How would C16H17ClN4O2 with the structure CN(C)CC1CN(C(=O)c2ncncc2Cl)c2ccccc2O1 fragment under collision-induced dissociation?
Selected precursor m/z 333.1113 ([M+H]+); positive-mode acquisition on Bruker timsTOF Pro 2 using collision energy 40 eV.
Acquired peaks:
<pre>
[84.081,100] [C5H10N+];
[112.991,68] [C4H2ClN2+];
[120.045,49] [C7H6NO+];
[140.986,23] [C5H2ClN2O+];
[146.061,50] [C9H8NO+];
[147.069,87];
[174.056,22] [C10H8NO2+]
</pre>
CCS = 168.9
